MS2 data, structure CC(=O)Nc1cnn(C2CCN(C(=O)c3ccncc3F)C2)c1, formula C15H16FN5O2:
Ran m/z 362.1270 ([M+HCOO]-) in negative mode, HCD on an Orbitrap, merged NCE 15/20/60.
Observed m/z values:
productMz = np.array([41.998, 44.998, 96.025, 108.020, 123.043, 124.051, 316.121])
h = np.array([2, 100, 3, 6, 5, 11, 81])
